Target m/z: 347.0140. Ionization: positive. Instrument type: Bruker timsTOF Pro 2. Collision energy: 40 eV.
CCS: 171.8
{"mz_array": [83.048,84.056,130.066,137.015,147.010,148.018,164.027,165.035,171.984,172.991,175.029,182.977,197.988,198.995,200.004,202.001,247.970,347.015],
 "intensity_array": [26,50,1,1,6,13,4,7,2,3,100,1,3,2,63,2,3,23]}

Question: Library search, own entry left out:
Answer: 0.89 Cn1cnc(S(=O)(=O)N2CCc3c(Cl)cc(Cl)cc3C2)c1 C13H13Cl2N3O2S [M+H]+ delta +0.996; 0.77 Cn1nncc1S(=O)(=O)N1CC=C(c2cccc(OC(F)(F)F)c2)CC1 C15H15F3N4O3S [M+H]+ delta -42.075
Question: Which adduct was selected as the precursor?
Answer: [M+H]+
Question: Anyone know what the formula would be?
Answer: C12H12Cl2N4O2S
Question: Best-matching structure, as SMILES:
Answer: Cn1nncc1S(=O)(=O)N1CCc2cc(Cl)cc(Cl)c2C1
